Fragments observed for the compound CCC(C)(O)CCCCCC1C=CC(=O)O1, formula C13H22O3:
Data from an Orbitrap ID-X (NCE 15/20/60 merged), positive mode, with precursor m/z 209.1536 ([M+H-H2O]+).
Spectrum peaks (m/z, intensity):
55.054 = 79 [C4H7+] / 79.054 = 62 [C6H7+] / 91.054 = 46 [C7H7+] / 107.085 = 50 [C8H11+] / 149.132 = 51 [C11H17+] / 163.148 = 91 [C12H19+] / 191.143 = 100 [C13H19O+] / 209.154 = 44 [C13H21O2+]
